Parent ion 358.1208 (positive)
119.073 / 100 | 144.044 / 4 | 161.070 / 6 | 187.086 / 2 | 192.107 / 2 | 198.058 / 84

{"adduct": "[M+H]+", "neutral_mass": "357.1147", "formula": "C18H19N3O3S", "fragments": "198.058 C9H12NO2S+, 161.070 C9H9N2O+, 119.073 C8H9N+", "groups": "amide, aniline nitrogen, nitrile, sulfonamide, benzene ring", "smiles": "S(C)(=O)(=O)Nc1ccccc1C(C)NC(=O)c1cccc(CC#N)c1", "instrument": "Orbitrap ID-X", "collision_energy": "NCE 20"}
